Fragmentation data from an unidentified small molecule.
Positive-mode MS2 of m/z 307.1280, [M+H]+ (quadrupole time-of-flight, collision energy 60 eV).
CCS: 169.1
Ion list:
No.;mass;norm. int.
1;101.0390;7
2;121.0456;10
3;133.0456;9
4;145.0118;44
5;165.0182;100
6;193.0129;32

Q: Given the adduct [M+H]+, what is the neutral mass? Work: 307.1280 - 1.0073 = 306.1207 Da.
Formula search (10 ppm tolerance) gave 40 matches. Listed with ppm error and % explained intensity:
C10H19ClN6O3 0.0 ppm, 97%
C16H19FN2OS +1.7 ppm, 100%
C13H20F2N2O2S -2.1 ppm, 97%
C15H18N2O5 -2.8 ppm, 90%
C8H15F5N6O -6.6 ppm, 81%
Of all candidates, C16H19FN2OS explains the product ions best (+1.7 ppm, RDBE 8).
The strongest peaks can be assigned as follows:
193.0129 C10H6FOS+, loss of C6H14N2
165.0182 C9H6FS+, loss of C7H14N2O
Explained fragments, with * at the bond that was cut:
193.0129 *C(=O)c1sc2cccc(F)c2c1C
165.0182 *c1sc2cccc(F)c2c1C
Confirmed: Cc1c(C(=O)N2CCC(N)CC2C)sc2cccc(F)c12 (C16H19FN2OS).
